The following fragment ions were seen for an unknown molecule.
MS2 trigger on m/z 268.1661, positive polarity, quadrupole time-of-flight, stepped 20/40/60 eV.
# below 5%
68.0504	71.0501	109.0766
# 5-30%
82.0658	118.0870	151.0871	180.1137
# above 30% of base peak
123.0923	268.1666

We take [M+H]+, so the intact neutral weighs 268.1661 - 1.0073 = 267.1588 Da.
The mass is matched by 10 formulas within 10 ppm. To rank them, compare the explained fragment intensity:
C13H21N3O3 +2.0 ppm, 99%
C11H18FN7 -7.3 ppm, 83%
C7H22N7O2P +5.9 ppm, 25%
C13H21F4N -8.2 ppm, 12%
m/z 118.0870: C5H12NO2+ (C13H21N3O3); unassigned (C11H18FN7).
Looks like C13H21N3O3 is the answer: fragments fit, +2.0 ppm, RDBE 5.
What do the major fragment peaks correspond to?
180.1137 C9H14N3O+, loss of C4H8O2
151.0871 C8H11N2O+, loss of C5H11NO2
123.0923 C7H11N2+, loss of C6H11NO3
118.0870 C5H12NO2+, loss of C8H10N2O
82.0658 C5H8N+, loss of C8H14N2O3
The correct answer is 1-[3-hydroxy-3-(methoxymethyl)azetidin-1-yl]-2-(1,3,5-trimethyl-1H-pyrazol-4-yl)ethan-1-one, C13H21N3O3, SMILES COCC1(O)CN(C(=O)Cc2c(C)nn(C)c2C)C1.
